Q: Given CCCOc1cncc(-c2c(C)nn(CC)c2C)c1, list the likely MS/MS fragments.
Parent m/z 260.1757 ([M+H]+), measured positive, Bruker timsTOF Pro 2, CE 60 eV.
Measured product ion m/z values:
{"mz_values": [190.098,160.078,147.067,146.061,118.065,94.065,91.055],
 "intensity_values": [62,24,53,100,17,15,16]}
CCS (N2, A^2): 169.7
